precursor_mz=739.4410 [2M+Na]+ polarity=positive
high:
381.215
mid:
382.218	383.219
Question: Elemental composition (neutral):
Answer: C21H30N2O3
Question: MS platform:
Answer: Bruker timsTOF Pro 2
Question: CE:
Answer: 60 eV
Question: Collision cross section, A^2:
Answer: 278.6
